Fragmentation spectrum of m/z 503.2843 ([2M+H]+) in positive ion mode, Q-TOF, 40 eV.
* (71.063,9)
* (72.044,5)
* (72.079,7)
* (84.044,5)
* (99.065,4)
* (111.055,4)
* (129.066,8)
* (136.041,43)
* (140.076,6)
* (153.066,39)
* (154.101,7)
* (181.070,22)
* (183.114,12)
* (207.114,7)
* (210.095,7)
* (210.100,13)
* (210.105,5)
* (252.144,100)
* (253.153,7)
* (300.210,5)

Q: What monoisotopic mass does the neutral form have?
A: 251.1382
Q: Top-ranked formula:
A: C11H17N5O2
Q: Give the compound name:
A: 5-oxo-1-(propan-2-yl)-N-[(1H-1,2,3-triazol-4-yl)methyl]pyrrolidine-3-carboxamide
Q: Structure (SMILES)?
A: O=C1CC(C(=O)NCc2c[nH]nn2)CN1C(C)C
